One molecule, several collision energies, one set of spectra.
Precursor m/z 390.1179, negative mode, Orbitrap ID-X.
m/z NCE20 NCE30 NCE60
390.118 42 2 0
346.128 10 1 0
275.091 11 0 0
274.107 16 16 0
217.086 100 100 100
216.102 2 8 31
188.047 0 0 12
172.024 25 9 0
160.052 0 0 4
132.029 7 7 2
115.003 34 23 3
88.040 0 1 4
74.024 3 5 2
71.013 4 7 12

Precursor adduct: [M-H]-. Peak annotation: 346.128 C18H20NO6-, 274.107 C15H16NO4-, 217.086 C13H13O3-, 216.102 C13H14NO2-, 188.047 C11H8O3-, 172.024 C6H6NO5-, 115.003 C4H3O4-, 71.013 C3H3O2-. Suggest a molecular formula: C19H21NO8. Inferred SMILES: CCCc1cc(=O)oc2c(C)c(OCC(=O)NC(CC(=O)O)C(=O)O)ccc12. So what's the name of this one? EiM07-16913.
